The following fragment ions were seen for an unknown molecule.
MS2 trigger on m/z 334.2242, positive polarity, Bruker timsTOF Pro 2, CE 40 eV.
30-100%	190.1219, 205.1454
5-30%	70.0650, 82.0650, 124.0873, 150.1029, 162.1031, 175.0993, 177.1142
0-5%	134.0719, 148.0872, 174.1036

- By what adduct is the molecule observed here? [M+H]+
- Formula, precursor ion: C17H28N5O2+
- Which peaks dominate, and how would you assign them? 205.1454 C11H17N4+; 177.1142 C9H13N4+; 175.0993 C9H11N4+; 162.1031 C9H12N3+; 150.1029 C8H12N3+; 124.0873 C6H10N3+; 82.0650 C5H8N+; 70.0650 C4H8N+
- Calculated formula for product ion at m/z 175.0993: C9H11N4+
- For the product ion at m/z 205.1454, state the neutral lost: C6H11NO2
- Formula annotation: C17H27N5O2
- 2D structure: CC1CN(C(=O)CN2CCN(c3cc(C4CC4)n[nH]3)CC2)CCO1
